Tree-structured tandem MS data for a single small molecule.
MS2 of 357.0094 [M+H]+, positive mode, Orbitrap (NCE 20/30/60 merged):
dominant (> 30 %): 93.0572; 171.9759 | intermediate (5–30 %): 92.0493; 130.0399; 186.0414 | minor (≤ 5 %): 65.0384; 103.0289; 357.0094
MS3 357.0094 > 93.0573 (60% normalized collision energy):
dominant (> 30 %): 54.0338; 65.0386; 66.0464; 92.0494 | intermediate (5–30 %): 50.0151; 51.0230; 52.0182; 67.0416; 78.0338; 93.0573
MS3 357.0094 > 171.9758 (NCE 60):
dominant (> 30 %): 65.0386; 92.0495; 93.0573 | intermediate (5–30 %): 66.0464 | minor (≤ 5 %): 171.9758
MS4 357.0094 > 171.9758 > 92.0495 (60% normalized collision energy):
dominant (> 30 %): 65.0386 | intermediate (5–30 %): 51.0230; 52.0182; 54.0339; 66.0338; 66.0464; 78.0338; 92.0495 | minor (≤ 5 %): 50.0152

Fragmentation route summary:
C14H10BrN6O+ -(C8H3BrN5O)-> C6H7N+
C14H10BrN6O+ -(C8H3N5O)-> C6H7BrN+ -(BrH)-> C6H6N+
Formula	C14H9BrN6O
Class	Benzene and substituted derivatives / N-phenylureas
Smiles	c12n[nH]nc1c(NC(=O)Nc1ccccc1Br)ccc2C#N
